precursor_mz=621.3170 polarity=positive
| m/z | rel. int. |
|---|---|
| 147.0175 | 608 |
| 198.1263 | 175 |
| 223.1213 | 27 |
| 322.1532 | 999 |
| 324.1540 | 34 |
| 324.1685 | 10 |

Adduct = [2M+Na]+
Neutral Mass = 299.1634
Formula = C17H21N3O2
Groups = urea, benzene ring, pyrrolidine
Smiles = c1ccccc1C1CCN(C(=O)Nc2cc(C)on2)C1(C)C
Instrument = Bruker timsTOF Pro 2
Collision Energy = 60 eV
Ccs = 264.5
